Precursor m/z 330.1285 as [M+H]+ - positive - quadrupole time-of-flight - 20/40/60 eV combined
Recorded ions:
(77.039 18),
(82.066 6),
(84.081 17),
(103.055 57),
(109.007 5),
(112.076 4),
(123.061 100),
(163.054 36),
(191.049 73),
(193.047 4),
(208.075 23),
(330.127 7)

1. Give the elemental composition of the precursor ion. C14H21FN3O3S+
2. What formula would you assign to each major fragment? 208.075 C6H14N3O3S+, 123.061 C8H8F+, 112.076 C6H10NO+, 109.007 CH5N2O2S+, 103.055 C8H7+, 84.081 C5H10N+, 82.066 C5H8N+, 77.039 C6H5+
3. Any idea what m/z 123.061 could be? C8H8F+
4. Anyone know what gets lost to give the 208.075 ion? C8H7F
5. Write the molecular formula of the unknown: C14H20FN3O3S
6. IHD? 6
7. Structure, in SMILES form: CC(NC(=O)C1CCN(S(N)(=O)=O)CC1)c1cccc(F)c1
